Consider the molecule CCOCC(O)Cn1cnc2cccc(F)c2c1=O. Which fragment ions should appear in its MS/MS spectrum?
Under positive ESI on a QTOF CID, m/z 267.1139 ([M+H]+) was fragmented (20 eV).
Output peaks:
[138.0357]=174
[165.0466]=871 [C8H6FN2O+]
[221.0727]=115 [C11H10FN2O2+]
[267.1149]=1000 [C13H16FN2O3+]
Ion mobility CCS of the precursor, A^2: 155.0
